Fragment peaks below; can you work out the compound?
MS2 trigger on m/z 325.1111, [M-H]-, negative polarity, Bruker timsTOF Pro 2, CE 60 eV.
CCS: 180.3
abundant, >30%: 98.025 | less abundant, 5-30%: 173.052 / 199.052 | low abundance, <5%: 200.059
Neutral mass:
326.1179
State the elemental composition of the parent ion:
C17H14FN4O2-
Note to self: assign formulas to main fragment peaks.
173.052 C10H6FN2-; 98.025 C4H4NO2-
Identify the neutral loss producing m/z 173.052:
C7H8N2O2
Which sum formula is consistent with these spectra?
C17H15FN4O2
Degree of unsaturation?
12
Functional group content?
imide; nitrile; benzene ring; pyridine; aryl fluoride
Propose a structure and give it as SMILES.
C(CN1C(=O)CCC1=O)Nc1c(C#N)cnc2c(C)cc(F)cc12
